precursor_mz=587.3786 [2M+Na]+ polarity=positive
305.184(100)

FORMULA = C15H26N2O3
PRECURSOR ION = C30H52N4NaO6+
INSTRUMENT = Bruker timsTOF Pro 2
COLLISION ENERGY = 40 eV
CCS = 229.2
